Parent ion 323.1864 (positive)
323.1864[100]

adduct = [M+H]+
formula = C19H22N4O
instrument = Orbitrap ID-X
collision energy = NCE 20
